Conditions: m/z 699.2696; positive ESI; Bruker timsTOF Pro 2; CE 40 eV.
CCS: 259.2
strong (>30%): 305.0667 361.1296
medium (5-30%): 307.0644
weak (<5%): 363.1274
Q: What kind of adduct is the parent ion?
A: [2M+Na]+
Q: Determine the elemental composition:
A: C17H23ClN2O3
